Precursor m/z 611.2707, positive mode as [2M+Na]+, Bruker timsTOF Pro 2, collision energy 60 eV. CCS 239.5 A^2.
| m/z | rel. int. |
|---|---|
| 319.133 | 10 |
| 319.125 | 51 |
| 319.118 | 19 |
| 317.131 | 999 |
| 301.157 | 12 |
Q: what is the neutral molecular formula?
C15H22N2O2S
Looking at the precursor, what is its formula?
C30H44N4NaO4S2+
